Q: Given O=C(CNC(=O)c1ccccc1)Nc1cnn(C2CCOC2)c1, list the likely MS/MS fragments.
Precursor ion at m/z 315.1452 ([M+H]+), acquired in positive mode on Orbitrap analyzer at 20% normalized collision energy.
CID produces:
105.0332[12%]
134.0598[10%]
154.0972[100%]
162.0548[23%]
315.1462[6%]
